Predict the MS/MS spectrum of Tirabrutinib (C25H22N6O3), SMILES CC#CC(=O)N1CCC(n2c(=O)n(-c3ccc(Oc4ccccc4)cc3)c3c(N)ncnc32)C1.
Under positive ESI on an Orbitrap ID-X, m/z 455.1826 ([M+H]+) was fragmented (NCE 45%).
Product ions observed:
67.018 26 / 68.049 2 / 69.033 4 / 70.065 32 / 96.044 3 / 136.076 69 / 150.041 11 / 226.072 4 / 227.080 14 / 320.114 100 / 360.145 2 / 372.145 5 / 389.171 4 / 390.155 2
